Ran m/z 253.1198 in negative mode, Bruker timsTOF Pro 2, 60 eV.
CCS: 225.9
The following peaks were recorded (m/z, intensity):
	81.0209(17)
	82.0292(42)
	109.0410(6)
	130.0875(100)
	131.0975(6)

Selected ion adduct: [M-H]-
What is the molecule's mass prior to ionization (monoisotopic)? 254.1267
What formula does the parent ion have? C12H17N2O4-
Fragment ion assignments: 130.0875 C6H12NO2-, 109.0410 C5H5N2O-, 82.0292 C4H4NO-
What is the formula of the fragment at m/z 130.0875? C6H12NO2-
Which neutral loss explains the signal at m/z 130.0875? C6H5NO2
Chemical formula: C12H18N2O4
Anyone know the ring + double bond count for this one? 5
Groups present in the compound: carboxylic acid, amide
Connectivity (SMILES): CCC(C)C(NC(=O)Cc1cc(C)on1)C(=O)O
